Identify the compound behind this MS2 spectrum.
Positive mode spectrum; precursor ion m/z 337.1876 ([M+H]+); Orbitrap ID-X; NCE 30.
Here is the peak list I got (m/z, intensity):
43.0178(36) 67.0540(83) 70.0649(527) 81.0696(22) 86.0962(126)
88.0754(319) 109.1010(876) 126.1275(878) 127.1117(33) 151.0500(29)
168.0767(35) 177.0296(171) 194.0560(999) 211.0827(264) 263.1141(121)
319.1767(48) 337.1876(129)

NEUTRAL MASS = 336.1798
PRECURSOR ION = C16H25N4O4+
FRAGMENTS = 211.0827 C8H11N4O3+; 194.0560 C8H8N3O3+; 177.0296 C8H5N2O3+; 126.1275 C8H16N+; 109.1010 C8H13+; 88.0754 C4H10NO+; 86.0962 C5H12N+; 70.0649 C4H8N+
FORMULA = C16H24N4O4
RDBE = 7
GROUPS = amide; methoxy; urea; pyridine
SMILES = COc1ncc(NC(=O)NC2CC(C)(C)OC2(C)C)cc1C(N)=O
